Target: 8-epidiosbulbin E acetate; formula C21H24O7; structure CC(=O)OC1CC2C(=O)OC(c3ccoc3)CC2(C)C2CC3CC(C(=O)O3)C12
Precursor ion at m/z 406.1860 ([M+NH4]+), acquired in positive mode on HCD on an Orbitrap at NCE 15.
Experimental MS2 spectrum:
275.1279|16
311.1274|5
329.1382|100
347.1487|82
389.1588|10
406.1862|3
